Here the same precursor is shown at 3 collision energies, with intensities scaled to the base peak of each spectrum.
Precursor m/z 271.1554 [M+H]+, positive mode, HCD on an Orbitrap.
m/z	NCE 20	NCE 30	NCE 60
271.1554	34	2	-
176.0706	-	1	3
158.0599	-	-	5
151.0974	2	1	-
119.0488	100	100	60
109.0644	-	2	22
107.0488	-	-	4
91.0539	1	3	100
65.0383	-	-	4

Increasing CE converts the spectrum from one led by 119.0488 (C8H7O+) to one led by 91.0539 (C7H7+).
{"fragments": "119.0488 C8H7O+; 91.0539 C7H7+", "formula": "C15H18N4O", "smiles": "c1(C2CCN(C(=O)c3ccccc3C)C2)n[nH]c(C)n1"}
